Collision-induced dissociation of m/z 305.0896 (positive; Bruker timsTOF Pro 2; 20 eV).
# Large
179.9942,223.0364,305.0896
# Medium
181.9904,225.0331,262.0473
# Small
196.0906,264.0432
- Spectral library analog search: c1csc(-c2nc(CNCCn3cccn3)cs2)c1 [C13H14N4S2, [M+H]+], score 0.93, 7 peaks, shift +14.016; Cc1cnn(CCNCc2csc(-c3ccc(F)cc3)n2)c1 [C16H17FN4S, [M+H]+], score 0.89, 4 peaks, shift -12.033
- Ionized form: [M+H]+
- What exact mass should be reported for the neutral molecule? 304.0816
- Elemental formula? C14H16N4S2
- How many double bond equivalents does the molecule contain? 9
- Name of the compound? [2-(4-methyl-1H-pyrazol-1-yl)ethyl]({[2-(thiophen-2-yl)-1,3-thiazol-4-yl]methyl})amine
- Inferred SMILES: Cc1cnn(CCNCc2csc(-c3cccs3)n2)c1
